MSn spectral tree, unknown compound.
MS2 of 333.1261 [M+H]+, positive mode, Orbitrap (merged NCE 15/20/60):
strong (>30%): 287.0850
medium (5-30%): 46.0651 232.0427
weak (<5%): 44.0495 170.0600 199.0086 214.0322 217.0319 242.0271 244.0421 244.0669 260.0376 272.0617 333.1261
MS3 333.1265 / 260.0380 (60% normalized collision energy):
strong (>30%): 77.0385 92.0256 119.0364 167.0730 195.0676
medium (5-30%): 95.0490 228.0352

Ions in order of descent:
C17H21N2O3S+, minus C4H11N gives C13H10NO3S+
{"formula": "C17H20N2O3S", "smiles": "CCOC(=O)c1c(-c2ccc(OC)cc2)csc1N=CN(C)C"}
